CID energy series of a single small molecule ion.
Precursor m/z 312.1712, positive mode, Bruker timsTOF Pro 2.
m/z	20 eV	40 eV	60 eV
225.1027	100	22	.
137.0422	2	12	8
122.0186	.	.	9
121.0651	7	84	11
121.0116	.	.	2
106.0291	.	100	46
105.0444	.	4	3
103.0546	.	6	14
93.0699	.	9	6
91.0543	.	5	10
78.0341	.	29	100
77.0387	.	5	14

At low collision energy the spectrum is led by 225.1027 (C14H13N2O+); at high energy, 78.0341 (C5H4N+) takes over.
ADDUCT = [M+H]+
FRAGMENTS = 225.1027 C14H13N2O+, 106.0291 C6H4NO+, 103.0546 C8H7+, 78.0341 C5H4N+, 77.0387 C6H5+
FORMULA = C18H21N3O2
SMILES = CC(C)C(=O)NC(C)c1ccc(NC(=O)c2ccncc2)cc1
